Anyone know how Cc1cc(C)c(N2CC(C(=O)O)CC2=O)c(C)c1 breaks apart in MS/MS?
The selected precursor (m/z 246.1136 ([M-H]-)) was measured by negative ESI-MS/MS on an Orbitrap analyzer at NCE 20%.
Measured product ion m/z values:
above 30% of base peak:
202.1229 [C13H16NO-] / 246.1126 [C14H16NO3-]
5-30%:
99.0086 [C4H3O3-] / 216.1022 [C13H14NO2-]
below 5%:
67.0187 [C4H3O-] / 134.0972 [C9H12N-]
